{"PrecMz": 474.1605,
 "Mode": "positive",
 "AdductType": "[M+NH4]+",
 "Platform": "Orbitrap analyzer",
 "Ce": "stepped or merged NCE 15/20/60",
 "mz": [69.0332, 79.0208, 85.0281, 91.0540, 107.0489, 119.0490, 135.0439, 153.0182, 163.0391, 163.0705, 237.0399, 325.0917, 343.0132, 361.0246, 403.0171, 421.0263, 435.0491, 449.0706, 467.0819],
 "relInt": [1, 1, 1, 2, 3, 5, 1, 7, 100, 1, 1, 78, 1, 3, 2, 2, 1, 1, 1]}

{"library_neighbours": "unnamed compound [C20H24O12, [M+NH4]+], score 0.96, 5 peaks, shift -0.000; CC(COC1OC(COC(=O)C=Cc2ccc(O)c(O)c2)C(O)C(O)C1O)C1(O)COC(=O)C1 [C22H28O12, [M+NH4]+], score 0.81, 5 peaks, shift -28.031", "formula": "C20H24O12", "fragments": "325.0917 C15H17O8+; 163.0391 C9H7O3+; 153.0182 C7H5O4+", "rdbe": "9", "np_class": "Shikimates and Phenylpropanoids / Coumarins", "smiles": "O=c1ccc2ccc(OC3OC(COC4OCC(O)(CO)C4O)C(O)C(O)C3O)cc2o1", "name": "apiosylskimmin", "reported_from": "Phlojodicarpus villosus, Angelica pubescens, Angelica decursiva"}
